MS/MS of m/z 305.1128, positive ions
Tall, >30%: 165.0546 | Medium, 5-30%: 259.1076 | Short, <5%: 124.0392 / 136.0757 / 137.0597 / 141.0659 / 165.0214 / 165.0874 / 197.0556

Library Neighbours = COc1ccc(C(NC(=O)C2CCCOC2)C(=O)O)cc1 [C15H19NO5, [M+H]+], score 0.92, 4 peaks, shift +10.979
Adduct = [M+H]+
Neutral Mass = 304.1059
Formula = C15H16N2O5
Smiles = C(NC(=O)Cc1cc(C)on1)(C(=O)O)c1ccc(OC)cc1
Instrument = Orbitrap ID-X
Collision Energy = NCE 15%
